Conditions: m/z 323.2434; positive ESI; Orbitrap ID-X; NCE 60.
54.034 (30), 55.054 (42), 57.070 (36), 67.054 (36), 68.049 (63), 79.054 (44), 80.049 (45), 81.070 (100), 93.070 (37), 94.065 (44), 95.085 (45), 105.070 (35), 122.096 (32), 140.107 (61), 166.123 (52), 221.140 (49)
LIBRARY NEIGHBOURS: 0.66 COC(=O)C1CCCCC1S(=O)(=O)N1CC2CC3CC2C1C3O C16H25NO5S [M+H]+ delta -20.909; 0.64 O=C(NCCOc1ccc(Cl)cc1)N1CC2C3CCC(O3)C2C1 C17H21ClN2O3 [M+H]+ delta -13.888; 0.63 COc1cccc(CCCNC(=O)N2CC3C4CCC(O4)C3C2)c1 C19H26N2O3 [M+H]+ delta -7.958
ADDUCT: [M+H]+
FORMULA: C17H30N4O2
FRAGMENTS: 140.107 C8H14NO+, 81.070 C6H9+, 68.049 C4H6N+
DIAGNOSTIC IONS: 57.070 = butyl cation
SMILES: CCOCc1nnc(N2CCC(C3CCOC3)C2)n1CC(C)C
